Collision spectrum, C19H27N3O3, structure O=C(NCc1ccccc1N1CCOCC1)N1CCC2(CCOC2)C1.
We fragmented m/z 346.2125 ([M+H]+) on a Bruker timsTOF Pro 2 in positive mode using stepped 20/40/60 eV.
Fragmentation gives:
>30%: 176.108 [C11H14NO+] 219.114 [C12H15N2O2+] 346.213 [C19H28N3O3+] | 5-30%: 118.066 [C8H8N+] 146.097 [C10H12N+] 148.113 [C10H14N+] 154.087 [C8H12NO2+] 164.108 [C10H14NO+]
Ion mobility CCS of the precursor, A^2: 185.1
